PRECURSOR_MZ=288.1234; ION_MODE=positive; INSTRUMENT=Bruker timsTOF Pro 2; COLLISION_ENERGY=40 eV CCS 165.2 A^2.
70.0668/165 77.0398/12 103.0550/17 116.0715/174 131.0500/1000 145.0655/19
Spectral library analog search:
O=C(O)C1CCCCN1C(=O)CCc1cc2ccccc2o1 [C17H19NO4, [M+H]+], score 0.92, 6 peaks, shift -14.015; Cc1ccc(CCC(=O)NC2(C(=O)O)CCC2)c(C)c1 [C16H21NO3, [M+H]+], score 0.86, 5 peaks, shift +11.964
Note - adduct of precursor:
[M+H]+
Which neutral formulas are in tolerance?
C9H17N7O2S (-1.1 ppm), C16H17NO4 (+1.3 ppm), C17H13N5 (-3.4 ppm), C11H18ClN5O2 (+4.3 ppm), C14H22FNS2 (-5.7 ppm); 31 CHNOPSFCl formulas within 10 ppm
MolecularFormula:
C16H17NO4
Assign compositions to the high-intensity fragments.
131.0500 C9H7O+; 116.0715 C5H10NO2+; 70.0668 C4H8N+
What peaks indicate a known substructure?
70.0668 = pyrrolinium (proline/pyrrolidine immonium)
Proposed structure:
C(=O)(O)C1CCCN1C(=O)CCc1cc2ccccc2o1
